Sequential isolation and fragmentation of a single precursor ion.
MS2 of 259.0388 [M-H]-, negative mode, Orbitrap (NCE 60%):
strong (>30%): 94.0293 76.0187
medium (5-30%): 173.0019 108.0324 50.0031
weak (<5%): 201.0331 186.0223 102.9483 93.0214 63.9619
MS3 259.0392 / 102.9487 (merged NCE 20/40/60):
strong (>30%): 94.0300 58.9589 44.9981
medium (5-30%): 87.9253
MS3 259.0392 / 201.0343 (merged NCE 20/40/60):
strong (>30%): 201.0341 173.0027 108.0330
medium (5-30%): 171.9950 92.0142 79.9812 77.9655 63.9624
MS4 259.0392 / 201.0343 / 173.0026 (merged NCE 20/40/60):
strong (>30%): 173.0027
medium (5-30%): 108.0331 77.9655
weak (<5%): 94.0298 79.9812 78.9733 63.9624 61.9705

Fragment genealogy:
C9H11N2O5S-, minus C2H2O2 gives C7H9N2O3S-, minus C2H4 gives C5H5N2O3S-
1. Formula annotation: C9H12N2O5S
2. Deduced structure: CCOc1ccc(S(=O)(=O)NCC(=O)O)cn1
